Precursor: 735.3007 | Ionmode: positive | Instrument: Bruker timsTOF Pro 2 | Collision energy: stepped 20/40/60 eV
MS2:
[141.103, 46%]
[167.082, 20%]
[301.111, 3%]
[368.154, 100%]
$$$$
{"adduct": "[2M+H]+", "fragments": "368.154 C18H24ClFN3O2+, 167.082 C8H11N2O2+, 141.103 C7H13N2O+", "formula": "C18H23ClFN3O2", "groups": "amide, urea, benzene ring, aryl fluoride, aryl chloride", "smiles": "CC(C)(CNC(=O)N1CC(NC(=O)C2CC2)C1)c1cccc(Cl)c1F"}
